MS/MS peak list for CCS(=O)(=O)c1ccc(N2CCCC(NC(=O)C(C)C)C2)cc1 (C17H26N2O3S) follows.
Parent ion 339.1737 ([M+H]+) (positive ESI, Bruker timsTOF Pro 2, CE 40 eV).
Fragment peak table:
over 30%: [159.104 [C11H13N+]	224.074 [C11H14NO2S+]	252.106 [C13H18NO2S+]]
5 to 30%: [84.081 [C5H10N+]	131.073 [C9H9N+]	154.123 [C9H16NO+]	158.097 [C11H12N+]	198.059 [C9H12NO2S+]	216.084	254.105]
up to 5%: [130.066 [C9H8N+]	226.073]
Ion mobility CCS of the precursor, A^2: 187.4
